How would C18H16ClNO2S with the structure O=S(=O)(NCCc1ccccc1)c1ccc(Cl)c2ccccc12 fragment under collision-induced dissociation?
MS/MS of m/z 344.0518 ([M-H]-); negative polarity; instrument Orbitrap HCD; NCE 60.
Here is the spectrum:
239.9882   129,
224.9772   848,
205.0050   133,
177.0101   184,
176.0263   427,
161.0154   999,
136.0197   123,
118.0655   217,
91.0547   259,
64.9696   310,
63.9618   167
